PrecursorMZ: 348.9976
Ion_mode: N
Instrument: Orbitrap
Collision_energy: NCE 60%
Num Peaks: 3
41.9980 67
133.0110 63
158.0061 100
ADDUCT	[M+Cl]-
CANDIDATE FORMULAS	C10H10ClF3N2O4 (+0.3 ppm), C16H11ClN2OS (+0.4 ppm), C6H11F4N2O6P (-2.8 ppm); 43 CHNOPSFCl formulas within 5 ppm
FORMULA	C16H11ClN2OS
SMILES	O=C(NN=Cc1cccc(Cl)c1)c1csc2ccccc12
